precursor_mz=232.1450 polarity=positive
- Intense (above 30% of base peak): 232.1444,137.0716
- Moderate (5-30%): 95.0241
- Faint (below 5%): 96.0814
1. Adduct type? [M+H-H2O]+
2. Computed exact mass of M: 249.1477
3. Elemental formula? C13H19N3O2
4. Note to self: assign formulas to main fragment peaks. 137.0716 C7H9N2O+; 95.0241 C4H3N2O+
5. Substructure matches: amide; alcohol; pyrrolidine; pyrazole
6. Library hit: 5-[1-(propan-2-yl)-1H-pyrazole-3-carbonyl]-5-azaspiro[2.4]heptan-7-ol
7. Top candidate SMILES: CC(C)n1ccc(C(=O)N2CC(O)C3(CC3)C2)n1
8. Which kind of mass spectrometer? Bruker timsTOF Pro 2
9. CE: 20 eV
10. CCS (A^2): 151.4
